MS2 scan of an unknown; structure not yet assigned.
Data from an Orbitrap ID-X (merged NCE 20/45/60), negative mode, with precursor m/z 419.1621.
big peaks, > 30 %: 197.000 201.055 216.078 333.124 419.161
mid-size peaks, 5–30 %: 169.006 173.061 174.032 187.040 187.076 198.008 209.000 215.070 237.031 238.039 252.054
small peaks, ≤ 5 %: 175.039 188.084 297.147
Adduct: [M-H]-
Formula: C23H29ClO5
Smiles: CC(=CCc1c(O)c(Cl)c(C)c(C=O)c1O)CCC=C(C)C1CC(=O)C(C)(C)O1
Name: Ascofuranone
Reported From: Septoria viciae, Ascochyta viciae, among others
